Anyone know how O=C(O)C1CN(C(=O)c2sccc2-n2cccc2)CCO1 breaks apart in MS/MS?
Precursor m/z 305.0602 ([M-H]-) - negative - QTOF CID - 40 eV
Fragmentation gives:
Mass,I,assignment
148.023,100,C8H6NS-
122.007,18,C6H4NS-
116.052,7,
